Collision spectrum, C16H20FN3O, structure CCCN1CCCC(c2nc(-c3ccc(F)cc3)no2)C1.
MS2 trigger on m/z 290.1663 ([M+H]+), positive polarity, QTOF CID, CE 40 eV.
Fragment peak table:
84.081	999
126.128	716
149.052	387
98.097	315
163.031	299
112.112	229
86.097	225
112.076	203
135.036	150
154.123	103
95.030	88
290.167	83
